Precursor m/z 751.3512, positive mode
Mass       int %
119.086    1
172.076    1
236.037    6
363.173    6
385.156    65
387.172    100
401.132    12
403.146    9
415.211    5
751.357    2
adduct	[2M+Na]+
formula	C19H28N2O3S
groups	amide; sulfonamide; benzene ring
smiles	CC(=O)Nc1cc(S(=O)(=O)NC2C3(C)CCC(C3)C2(C)C)ccc1C
instrument	Bruker timsTOF Pro 2
collision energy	stepped 20/40/60 eV
ccs	273.9
